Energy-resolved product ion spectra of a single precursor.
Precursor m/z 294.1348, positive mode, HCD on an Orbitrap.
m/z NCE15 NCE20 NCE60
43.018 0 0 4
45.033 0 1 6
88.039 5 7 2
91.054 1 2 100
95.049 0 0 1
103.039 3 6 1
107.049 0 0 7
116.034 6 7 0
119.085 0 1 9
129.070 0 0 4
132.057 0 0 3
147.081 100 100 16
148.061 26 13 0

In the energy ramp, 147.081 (C10H11O+) starts as the base peak and 91.054 (C7H7+) ends as it.
Ionized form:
[M+H]+
Which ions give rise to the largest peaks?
148.061 C5H10NO4+; 147.081 C10H11O+; 91.054 C7H7+
From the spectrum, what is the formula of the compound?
C15H19NO5
Any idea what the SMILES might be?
COC(=O)COCC(=O)NC1CC(C)Oc2ccccc21
